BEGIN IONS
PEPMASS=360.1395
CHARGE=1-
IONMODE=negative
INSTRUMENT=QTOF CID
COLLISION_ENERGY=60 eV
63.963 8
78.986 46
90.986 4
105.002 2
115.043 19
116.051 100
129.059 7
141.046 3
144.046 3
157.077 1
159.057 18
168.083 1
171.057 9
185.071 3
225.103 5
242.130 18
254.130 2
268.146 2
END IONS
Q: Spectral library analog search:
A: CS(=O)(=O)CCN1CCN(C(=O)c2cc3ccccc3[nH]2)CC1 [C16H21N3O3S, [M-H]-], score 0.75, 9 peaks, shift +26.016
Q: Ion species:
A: [M-H]-
Q: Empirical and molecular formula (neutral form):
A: C18H23N3O3S
Q: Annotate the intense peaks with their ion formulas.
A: 242.130 C14H16N3O-; 159.057 C9H7N2O-; 116.051 C8H6N-; 115.043 C8H5N-; 78.986 CH3O2S-
Q: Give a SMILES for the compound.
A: O=C(c1cc2ccccc2[nH]1)N1CCC(N2CCS(=O)(=O)CC2)CC1
Q: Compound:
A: 4-[1-(1H-indole-2-carbonyl)piperidin-4-yl]-1lambda6-thiomorpholine-1,1-dione
